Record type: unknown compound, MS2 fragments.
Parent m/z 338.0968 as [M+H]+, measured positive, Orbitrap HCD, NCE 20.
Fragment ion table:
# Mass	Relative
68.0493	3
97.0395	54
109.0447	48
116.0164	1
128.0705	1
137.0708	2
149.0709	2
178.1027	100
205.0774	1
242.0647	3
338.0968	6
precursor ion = C15H17FN3O3S+
formula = C15H16FN3O3S
groups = sulfonamide, benzene ring, pyrrolidine, aryl fluoride
smiles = O=S(=O)(Cc1cccc(F)c1)N1CCC(Oc2cccnn2)C1
